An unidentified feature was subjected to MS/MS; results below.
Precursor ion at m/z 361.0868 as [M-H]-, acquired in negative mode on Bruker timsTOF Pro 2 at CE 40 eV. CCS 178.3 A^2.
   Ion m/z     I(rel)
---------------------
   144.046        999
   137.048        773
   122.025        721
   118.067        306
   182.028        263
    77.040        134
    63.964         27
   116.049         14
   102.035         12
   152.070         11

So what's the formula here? C17H18N2O5S. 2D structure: COc1ccc(NC(=O)NC2CS(=O)(=O)c3ccccc32)cc1OC.
